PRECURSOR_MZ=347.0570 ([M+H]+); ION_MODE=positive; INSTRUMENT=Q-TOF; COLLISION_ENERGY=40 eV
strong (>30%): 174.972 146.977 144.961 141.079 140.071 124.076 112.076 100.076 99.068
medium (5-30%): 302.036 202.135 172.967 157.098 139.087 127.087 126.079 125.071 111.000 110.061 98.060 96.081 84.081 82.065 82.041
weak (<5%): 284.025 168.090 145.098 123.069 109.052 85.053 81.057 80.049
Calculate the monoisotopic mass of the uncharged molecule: 346.0487
Report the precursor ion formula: C14H17Cl2N2O4+
Assigned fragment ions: 174.972 C7H5Cl2O+; 141.079 C7H11NO2+; 112.076 C6H10NO+
Which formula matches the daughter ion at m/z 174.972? C7H5Cl2O+
What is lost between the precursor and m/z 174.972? C7H12N2O3
Molecular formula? C14H16Cl2N2O4
DBE: 7
Which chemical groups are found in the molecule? amide, alcohol, benzene ring, piperidine, aryl chloride
Which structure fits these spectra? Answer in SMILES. NC(=O)C1(O)CCCN(C(=O)COc2ccc(Cl)c(Cl)c2)C1
